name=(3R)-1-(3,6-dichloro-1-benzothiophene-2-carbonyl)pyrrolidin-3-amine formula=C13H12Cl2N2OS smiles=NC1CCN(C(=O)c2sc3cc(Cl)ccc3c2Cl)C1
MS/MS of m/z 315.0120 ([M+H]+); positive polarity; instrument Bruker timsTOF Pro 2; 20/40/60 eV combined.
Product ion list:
<mass>156.9614 165.9646 200.9335 228.9284 315.0130</mass>
<abundance>0.14 0.20 0.42 1.00 0.28</abundance>
Ion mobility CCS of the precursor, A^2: 166.0
